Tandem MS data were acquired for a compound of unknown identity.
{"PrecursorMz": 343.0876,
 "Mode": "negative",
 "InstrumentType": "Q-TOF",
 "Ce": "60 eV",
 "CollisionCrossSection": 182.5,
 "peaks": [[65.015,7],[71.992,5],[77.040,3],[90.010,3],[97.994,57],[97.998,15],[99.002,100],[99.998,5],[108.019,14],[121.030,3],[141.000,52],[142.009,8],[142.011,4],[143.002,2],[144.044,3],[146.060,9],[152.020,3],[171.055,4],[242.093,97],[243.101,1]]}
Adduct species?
[M-H]-
Formula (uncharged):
C16H16N4O3S
Annotation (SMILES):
NC(=O)c1cnc(NC(=O)C2CCCN2C(=O)c2ccccc2)s1
Name:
2-(1-benzoylpyrrolidine-2-amido)-1,3-thiazole-5-carboxamide
